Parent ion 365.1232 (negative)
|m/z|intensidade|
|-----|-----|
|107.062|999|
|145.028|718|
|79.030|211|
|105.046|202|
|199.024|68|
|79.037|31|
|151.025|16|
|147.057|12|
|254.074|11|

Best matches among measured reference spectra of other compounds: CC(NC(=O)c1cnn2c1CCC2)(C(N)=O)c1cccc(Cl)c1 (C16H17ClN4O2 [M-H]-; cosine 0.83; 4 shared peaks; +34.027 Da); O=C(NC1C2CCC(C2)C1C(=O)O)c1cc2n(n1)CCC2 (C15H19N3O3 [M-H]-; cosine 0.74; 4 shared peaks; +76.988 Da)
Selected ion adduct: [M-H]-
Exact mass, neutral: 366.1304
Formula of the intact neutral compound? C17H17F3N4O2
MS2 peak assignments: 145.028 C7H4F3-; 107.062 C6H7N2-; 105.046 C6H5N2-; 79.030 C4H3N2-
Enter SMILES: CC(NC(=O)c1cnn2c1CCC2)(C(N)=O)c1cccc(C(F)(F)F)c1
Which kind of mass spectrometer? Bruker timsTOF Pro 2
CE: 60 eV
CCS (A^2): 185.4
